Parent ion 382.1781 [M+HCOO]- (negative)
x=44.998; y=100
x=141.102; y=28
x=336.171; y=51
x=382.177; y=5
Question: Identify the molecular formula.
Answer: C17H24FN3O3
Question: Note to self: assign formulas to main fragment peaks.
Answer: 336.171 C17H23FN3O3-
Question: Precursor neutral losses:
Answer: CH2O2 (formic acid from the adduct) to 336.171
Question: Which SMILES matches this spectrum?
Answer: CCOc1ccc(CNC(=O)N2CCCC(C(=O)NC)C2)cc1F
Question: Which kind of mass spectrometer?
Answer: Orbitrap ID-X
Question: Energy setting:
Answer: 15% (normalized)
